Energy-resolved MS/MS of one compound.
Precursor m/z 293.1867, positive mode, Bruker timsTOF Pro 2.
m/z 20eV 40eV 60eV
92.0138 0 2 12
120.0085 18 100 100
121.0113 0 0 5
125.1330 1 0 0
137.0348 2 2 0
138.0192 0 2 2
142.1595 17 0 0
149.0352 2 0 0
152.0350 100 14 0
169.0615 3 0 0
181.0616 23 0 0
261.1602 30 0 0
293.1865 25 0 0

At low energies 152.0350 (C7H6NO3+) dominates the spectrum; 120.0085 (C6H2NO2+) does so at high energies.
Which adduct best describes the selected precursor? [M+H]+
Assign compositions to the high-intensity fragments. 261.1602 C15H21N2O2+, 181.0616 C8H9N2O3+, 152.0350 C7H6NO3+, 142.1595 C9H20N+, 120.0085 C6H2NO2+, 92.0138 C5H2NO+
Empirical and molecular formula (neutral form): C16H24N2O3
Putative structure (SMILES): C1(C(C)C)CN(C(=O)c2c[nH]c(C(=O)OC)c2)C1C(C)C
